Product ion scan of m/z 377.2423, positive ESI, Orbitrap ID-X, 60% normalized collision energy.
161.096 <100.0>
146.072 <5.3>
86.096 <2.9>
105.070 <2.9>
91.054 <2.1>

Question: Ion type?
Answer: [M+H]+
Question: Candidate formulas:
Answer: C20H35F2O2P (+2.0 ppm), C21H32N2O4 (-3.1 ppm), C19H31F3N2O2 (+3.4 ppm), C17H28N8O2 (+4.0 ppm), C21H38ClFS (-4.4 ppm); 16 CHNOPSFCl formulas within 5 ppm
Question: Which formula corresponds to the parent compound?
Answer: C21H32N2O4
Question: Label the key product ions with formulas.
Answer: 161.096 C11H13O+, 146.072 C10H10O+
Question: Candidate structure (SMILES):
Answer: COC(=O)C(CC(C)C)NC(=O)CCNC(=O)c1ccc(C(C)(C)C)cc1
